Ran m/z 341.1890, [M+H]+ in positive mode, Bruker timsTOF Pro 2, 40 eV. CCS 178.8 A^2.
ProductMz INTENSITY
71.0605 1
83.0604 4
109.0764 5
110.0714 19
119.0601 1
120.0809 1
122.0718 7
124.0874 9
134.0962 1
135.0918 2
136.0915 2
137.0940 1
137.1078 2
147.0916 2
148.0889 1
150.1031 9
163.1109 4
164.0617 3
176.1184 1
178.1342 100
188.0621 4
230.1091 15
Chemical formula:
C18H21FN6
Q: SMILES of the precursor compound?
Cc1cc(N2CCCC(Nc3ncnc4c(F)cccc34)C2)n(C)n1
